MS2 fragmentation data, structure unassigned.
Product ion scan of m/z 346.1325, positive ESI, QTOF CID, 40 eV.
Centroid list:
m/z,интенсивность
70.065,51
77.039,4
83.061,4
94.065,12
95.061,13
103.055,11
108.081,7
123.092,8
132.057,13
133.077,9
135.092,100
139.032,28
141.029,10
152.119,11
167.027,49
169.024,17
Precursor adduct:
[M+H]+
neutral_monoisotopic_mass:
345.1244
Which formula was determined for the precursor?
C18H21ClN3O2+
Top-ranked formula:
C18H20ClN3O2
What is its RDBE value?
10
Which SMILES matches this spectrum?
Cn1cc(C2CCCN2C(=O)C2COc3ccc(Cl)cc3C2)cn1
